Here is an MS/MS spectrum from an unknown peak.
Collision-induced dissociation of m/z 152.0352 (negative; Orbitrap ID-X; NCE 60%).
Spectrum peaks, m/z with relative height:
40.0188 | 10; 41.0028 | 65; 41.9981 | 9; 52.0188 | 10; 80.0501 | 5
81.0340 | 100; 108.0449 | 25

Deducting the [M-H]- adduct from the precursor gives 152.0352 + 1.0073 = 153.0425 Da.
How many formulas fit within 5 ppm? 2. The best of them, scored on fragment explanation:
C5H9F2NS +0.7 ppm, 11%
C7H7NO3 -0.8 ppm, 100%
m/z 108.0449 -> C6H6NO- (from C7H7NO3); no match within C5H9F2NS.
The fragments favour C7H7NO3 (-0.8 ppm; RDBE 5).
Peak-by-peak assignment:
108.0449 C6H6NO-, loss of carbon dioxide (CO2)
80.0501 C5H6N-, loss of C2O3
52.0188 C3H2N-, loss of C4H4O3
40.0188 C2H2N-, loss of C5H4O3
For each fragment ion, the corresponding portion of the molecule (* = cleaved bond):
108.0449 *c1ocnc1C1CC1
Taken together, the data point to c1(C2CC2)ncoc1C(=O)O (C7H7NO3).
